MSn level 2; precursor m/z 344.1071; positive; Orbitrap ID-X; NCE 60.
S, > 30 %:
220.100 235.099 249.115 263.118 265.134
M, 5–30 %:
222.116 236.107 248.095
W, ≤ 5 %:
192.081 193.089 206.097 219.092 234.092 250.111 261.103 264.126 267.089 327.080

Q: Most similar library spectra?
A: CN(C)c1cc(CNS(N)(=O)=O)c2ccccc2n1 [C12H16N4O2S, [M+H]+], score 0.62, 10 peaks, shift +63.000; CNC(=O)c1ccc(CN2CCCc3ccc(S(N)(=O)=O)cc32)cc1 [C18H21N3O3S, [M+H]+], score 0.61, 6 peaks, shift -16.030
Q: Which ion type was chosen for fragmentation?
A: [M+H]+
Q: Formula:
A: C17H17N3O3S
Q: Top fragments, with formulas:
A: 265.134 C17H17N2O+, 263.118 C17H15N2O+, 249.115 C17H15NO+, 235.099 C16H13NO+, 222.116 C15H14N2+
Q: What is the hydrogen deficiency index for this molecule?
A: 11
Q: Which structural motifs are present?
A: methoxy; sulfonamide; benzene ring; pyridine
Q: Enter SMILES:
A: COc1ccc2c(-c3ccc(CNS(N)(=O)=O)cc3)ccnc2c1
Q: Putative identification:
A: Enpp-1-IN-1
